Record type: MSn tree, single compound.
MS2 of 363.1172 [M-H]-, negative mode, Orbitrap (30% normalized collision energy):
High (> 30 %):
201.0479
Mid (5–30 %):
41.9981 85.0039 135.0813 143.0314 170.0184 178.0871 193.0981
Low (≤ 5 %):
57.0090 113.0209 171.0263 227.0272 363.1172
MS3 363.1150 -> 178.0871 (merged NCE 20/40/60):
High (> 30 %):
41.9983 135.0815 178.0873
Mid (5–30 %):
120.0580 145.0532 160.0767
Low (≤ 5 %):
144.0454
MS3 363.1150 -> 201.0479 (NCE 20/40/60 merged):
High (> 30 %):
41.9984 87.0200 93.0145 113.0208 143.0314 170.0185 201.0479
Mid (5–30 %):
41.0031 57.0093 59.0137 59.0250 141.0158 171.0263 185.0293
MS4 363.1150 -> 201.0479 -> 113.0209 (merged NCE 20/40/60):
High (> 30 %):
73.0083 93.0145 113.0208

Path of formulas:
C18H17F2N2O4- -(C8H5F2NO2)-> C10H12NO2-
C18H17F2N2O4- -(C10H10O2)-> C8H7F2N2O2- -(C2H4N2O2)-> C6H3F2-
MolecularFormula: C18H18F2N2O4
Putative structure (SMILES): CCc1c(C(=O)NNC(=O)C(O)c2cc(F)cc(F)c2)ccc(O)c1C
